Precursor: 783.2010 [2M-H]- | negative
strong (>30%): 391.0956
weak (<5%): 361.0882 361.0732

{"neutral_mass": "392.1042", "formula": "C18H20N2O6S", "instrument": "Bruker timsTOF Pro 2", "collision_energy": "20 eV", "ccs": "263.2"}
